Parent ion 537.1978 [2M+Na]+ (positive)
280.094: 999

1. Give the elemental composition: C15H15NO3
2. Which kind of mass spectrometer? Bruker timsTOF Pro 2
3. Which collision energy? 40 eV
4. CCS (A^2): 238.8
